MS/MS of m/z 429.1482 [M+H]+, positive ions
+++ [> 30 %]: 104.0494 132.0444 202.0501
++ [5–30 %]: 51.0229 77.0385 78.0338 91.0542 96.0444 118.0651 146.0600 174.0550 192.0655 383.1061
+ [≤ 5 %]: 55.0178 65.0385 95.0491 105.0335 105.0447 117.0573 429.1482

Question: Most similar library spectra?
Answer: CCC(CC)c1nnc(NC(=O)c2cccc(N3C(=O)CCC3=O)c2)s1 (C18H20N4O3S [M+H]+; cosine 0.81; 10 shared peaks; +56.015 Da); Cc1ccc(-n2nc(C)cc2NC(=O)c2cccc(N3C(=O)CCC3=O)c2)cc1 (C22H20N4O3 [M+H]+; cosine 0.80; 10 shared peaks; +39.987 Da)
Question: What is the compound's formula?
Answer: C22H24N2O5S
Question: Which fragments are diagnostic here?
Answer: 105.0335 = benzoyl, 77.0385 = phenyl
Question: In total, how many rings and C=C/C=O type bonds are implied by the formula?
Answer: 12
Question: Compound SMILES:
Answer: CCOC(=O)c1c(CC(C)C)csc1NC(=O)c1cccc(N2C(=O)CCC2=O)c1
Question: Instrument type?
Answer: Orbitrap ID-X, MSn scans merged into one pseudo-MS2
Question: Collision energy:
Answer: NCE 20/30/40/60 merged
